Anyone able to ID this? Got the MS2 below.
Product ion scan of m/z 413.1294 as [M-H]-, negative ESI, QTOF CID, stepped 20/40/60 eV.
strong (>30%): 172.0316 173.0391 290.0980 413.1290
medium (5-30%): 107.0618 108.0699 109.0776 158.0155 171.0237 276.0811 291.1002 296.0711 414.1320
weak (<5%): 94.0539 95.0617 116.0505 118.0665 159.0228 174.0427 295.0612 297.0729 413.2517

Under [M-H]-, neutral M equals 413.1294 + 1.0073 = 414.1367 Da.
Formula: C20H22N4O4S, +1.2 ppm, RDBE 12 (one of 187 candidates at 10 ppm).
Annotated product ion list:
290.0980 C14H16N3O2S-, loss of C6H5NO2
173.0391 C6H9N2O2S-, loss of C14H12N2O2
171.0237 C6H7N2O2S-, loss of C14H14N2O2
108.0699 C6H8N2-, loss of C14H13N2O4S
107.0618 C6H7N2-, loss of C14H14N2O4S
Substructures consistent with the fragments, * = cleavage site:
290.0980 *Cn1nc(C)c(S(=O)(=O)N2CCc3ccccc32)c1C
173.0391 *Cn1nc(C)c(S(*)(=O)=O)c1C
171.0237 *Cn1nc(C)c(S(*)(=O)=O)c1C
108.0699 *Cn1nc(C)c(*)c1C
Result: 2-[4-(2,3-dihydro-1H-indole-1-sulfonyl)-3,5-dimethyl-1H-pyrazol-1-yl]-N-[(furan-2-yl)methyl]acetamide | C20H22N4O4S | Cc1nn(CC(=O)NCc2ccco2)c(C)c1S(=O)(=O)N1CCc2ccccc21
Alternative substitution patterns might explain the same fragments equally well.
